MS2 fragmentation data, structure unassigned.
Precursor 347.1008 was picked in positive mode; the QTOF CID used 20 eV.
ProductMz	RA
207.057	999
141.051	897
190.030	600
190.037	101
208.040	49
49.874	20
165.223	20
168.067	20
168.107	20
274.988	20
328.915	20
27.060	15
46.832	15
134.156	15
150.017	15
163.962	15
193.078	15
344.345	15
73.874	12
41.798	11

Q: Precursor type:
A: [M+H]+
Q: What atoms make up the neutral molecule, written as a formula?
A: C18H13F3N2O2
Q: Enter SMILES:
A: c1ccc(-c2cc(C(=O)NC(C)c3ccc(F)c(F)c3)no2)c(F)c1
